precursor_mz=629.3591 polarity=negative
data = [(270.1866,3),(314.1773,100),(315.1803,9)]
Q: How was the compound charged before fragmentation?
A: [2M-H]-
Q: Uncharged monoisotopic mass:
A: 315.1834
Q: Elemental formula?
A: C19H25NO3
Q: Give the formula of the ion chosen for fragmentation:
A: C38H49N2O6-
Q: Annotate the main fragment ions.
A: 314.1773 C19H24NO3-
Q: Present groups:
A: carboxylic acid, amide, benzene ring, piperidine
Q: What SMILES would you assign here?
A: O=C(O)CC(c1ccccc1)C1CCN(C(=O)C2CCC2)CC1
Q: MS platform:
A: Bruker timsTOF Pro 2
Q: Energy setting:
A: 40 eV
Q: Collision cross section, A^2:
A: 260.6
